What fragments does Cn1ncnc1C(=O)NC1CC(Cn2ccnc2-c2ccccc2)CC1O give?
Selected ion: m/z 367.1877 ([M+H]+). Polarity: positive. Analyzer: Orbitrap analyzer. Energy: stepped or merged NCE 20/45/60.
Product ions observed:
over 30%: 145.0760; 284.1395; 367.1871
5 to 30%: 79.0541; 84.0554; 122.0599
up to 5%: 97.0645; 128.0456
